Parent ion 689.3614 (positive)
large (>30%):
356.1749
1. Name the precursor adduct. [2M+Na]+
2. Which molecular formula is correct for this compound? C18H24FN3O2
3. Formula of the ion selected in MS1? C36H48F2N6NaO4+
4. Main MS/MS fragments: 356.1749 C18H24FN3NaO2+
5. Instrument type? Bruker timsTOF Pro 2
6. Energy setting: 40 eV
7. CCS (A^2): 266.8
